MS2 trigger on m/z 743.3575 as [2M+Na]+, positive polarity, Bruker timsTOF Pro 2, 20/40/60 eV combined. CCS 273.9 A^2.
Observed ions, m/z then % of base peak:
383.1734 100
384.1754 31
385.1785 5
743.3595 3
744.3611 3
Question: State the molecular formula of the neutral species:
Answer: C23H24N2O2
Question: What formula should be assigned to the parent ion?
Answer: C46H48N4NaO4+
Question: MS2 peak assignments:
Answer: 383.1734 C23H24N2NaO2+
